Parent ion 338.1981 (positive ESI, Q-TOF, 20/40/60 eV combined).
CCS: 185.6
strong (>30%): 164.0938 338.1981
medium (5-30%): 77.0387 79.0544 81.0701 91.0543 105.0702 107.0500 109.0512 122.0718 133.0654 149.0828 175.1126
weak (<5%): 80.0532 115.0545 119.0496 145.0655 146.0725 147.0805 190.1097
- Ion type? [M+H]+
- Which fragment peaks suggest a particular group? 77.0387 = phenyl
- Give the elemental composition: C19H23N5O
- Equivalents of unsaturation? 11
- Which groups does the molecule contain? aniline nitrogen; benzene ring; pyrimidine
- Which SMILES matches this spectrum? Cc1cc(N(C)C2CC(Oc3ccccc3)C2(C)C)n2ncnc2n1
- Which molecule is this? N-(2,2-dimethyl-3-phenoxycyclobutyl)-N,5-dimethyl-[1,2,4]triazolo[1,5-a]pyrimidin-7-amine
